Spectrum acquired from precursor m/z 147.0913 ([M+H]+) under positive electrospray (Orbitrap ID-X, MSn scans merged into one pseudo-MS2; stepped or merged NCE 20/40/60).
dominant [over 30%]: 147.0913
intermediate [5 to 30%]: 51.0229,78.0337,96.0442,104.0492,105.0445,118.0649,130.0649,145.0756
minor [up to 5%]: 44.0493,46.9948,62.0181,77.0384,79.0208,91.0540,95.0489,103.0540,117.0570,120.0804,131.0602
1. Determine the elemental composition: C9H10N2
2. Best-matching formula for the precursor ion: C9H11N2+
3. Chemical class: Organoheterocyclic compounds / Pyridines and derivatives
4. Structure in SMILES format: c1cncc(C2=NCCC2)c1
5. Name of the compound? Myosmine
